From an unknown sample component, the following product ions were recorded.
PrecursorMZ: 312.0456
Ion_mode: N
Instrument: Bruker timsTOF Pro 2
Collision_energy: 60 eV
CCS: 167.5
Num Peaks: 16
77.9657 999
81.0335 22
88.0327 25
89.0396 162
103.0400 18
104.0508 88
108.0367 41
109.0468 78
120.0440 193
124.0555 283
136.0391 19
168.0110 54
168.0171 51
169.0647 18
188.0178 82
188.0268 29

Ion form [M-H]-; neutral M computed as 312.0456 + 1.0073 = 313.0529.
Accurate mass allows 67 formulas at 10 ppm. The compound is C12H12FN3O4S (-1.2 ppm, 8 rings plus double bonds).
Top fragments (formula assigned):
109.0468 C7H6F-, loss of C5H5N3O4S
89.0396 C7H5-, loss of C5H6FN3O4S
77.9657 NO2S-, loss of C12H11FN2O2
Each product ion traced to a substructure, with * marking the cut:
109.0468 *c1cccc(C)c1F
89.0396 *c1cccc(C)c1*
77.9657 *NS(*)(=O)=O
Identified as Cc1cccc(S(=O)(=O)Nc2cc(C(=O)O)n(C)n2)c1F (molecular formula C12H12FN3O4S).
